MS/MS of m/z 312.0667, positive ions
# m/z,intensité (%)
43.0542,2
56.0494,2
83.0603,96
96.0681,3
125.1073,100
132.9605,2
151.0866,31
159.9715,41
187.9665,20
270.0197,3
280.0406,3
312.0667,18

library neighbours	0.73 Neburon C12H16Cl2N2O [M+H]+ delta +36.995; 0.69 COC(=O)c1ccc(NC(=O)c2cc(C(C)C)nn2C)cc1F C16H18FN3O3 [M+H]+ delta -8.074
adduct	[M+H]+
formula	C14H15Cl2N3O
fragments	187.9665 C7H4Cl2NO+; 159.9715 C6H4Cl2N+; 151.0866 C8H11N2O+; 125.1073 C7H13N2+; 83.0603 C4H7N2+
groups	amide, benzene ring, pyrazole, aryl chloride
smiles	CCCc1cc(C(=O)Nc2cccc(Cl)c2Cl)n(C)n1
name	N-(2,3-dichlorophenyl)-2-methyl-5-propylpyrazole-3-carboxamide
instrument	Orbitrap ID-X
collision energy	NCE 45
